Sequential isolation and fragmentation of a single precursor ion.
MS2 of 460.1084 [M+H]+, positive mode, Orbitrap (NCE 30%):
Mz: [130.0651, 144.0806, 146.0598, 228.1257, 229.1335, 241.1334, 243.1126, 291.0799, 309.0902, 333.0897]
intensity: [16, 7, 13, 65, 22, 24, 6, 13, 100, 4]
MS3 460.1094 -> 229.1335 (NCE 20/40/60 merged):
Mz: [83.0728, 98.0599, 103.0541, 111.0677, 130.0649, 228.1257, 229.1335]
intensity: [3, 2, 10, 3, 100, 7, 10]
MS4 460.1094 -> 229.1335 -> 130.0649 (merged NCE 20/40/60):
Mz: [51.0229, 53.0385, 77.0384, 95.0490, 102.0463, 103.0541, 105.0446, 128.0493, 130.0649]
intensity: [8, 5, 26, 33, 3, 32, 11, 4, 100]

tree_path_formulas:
C22H23ClN3O4S+ -(C8H6ClNO3S)-> C14H17N2O+ -(C5H9NO)-> C9H8N+
1. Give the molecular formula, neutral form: C22H22ClN3O4S
2. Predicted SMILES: O=C(CS(=O)(=O)c1cn(CC(=O)N2CCCC2)c2ccccc12)Nc1cccc(Cl)c1
